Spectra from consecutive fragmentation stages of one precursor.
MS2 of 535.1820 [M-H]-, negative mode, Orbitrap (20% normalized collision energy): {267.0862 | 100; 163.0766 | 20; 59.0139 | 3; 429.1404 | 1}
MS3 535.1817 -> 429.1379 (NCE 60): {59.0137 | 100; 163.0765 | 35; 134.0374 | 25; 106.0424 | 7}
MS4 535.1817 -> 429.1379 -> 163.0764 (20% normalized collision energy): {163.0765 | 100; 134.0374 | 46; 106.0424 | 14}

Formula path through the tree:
C26H31O12- -(C7H6O)-> C19H25O11- -(C9H14O9)-> C10H11O2-
formula: C26H32O12
class: Organic oxygen compounds > Organooxygen compounds > Carbohydrates and carbohydrate conjugates
smiles: CC(=O)OC(C)C(O)(Cc1ccc(O)cc1)C(=O)OCc1ccc(OC2OC(CO)C(O)C(O)C2O)cc1
